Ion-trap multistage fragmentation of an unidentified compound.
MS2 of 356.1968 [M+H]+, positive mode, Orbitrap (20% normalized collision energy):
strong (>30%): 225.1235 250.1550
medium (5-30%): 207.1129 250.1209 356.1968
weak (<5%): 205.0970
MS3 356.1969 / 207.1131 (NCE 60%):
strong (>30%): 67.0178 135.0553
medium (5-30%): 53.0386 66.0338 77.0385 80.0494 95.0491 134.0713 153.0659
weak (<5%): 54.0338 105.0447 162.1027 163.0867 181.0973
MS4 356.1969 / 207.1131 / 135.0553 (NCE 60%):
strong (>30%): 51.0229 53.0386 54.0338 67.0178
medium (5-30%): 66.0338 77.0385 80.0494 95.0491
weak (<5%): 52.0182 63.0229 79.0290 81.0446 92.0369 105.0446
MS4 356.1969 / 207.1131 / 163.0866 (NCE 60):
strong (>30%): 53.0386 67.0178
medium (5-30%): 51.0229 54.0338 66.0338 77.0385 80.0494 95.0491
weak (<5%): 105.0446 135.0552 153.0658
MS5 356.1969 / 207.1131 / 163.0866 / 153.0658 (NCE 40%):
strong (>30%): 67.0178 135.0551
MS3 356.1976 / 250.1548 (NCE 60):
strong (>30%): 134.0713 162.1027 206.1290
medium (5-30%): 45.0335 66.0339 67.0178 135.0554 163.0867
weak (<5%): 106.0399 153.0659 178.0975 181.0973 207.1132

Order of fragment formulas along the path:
C20H26N3O3+, minus C9H11NO gives C11H15N2O2+, minus C4H8O gives C7H7N2O+
C20H26N3O3+, minus C9H11NO gives C11H15N2O2+, minus C2H4O gives C9H11N2O+
C20H26N3O3+, minus C7H6O gives C13H20N3O2+
{"formula": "C20H25N3O3", "smiles": "O1C(C)Cc2c(C(=O)N3CCOc4ccccc4C3)nn(CC)c2C1C"}
